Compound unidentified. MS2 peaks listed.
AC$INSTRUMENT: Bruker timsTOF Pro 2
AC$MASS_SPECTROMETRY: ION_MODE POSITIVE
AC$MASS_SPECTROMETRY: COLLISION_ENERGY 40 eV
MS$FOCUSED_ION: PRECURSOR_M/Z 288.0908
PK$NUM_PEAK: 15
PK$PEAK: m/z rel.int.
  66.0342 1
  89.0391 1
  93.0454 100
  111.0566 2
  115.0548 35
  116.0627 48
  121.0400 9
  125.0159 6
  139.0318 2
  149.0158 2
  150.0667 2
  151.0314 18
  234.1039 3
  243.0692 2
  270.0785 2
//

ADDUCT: [M+H]+
FORMULA: C15H14ClN3O
SMILES: Cc1cnc(C(=O)NC2CC2c2cccc(Cl)c2)cn1
